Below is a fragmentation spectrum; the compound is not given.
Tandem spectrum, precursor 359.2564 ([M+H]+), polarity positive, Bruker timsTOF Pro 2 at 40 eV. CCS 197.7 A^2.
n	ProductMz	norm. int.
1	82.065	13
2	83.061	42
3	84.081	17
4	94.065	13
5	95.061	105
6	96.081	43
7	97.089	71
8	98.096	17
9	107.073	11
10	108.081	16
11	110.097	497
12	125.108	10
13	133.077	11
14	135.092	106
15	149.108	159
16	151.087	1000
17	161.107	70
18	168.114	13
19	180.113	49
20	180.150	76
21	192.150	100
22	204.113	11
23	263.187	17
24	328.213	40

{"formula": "C19H30N6O", "smiles": "C1CCN(C)C(c2ccnn2C)C1CNC(=O)c1cc(C(C)C)nn1C"}
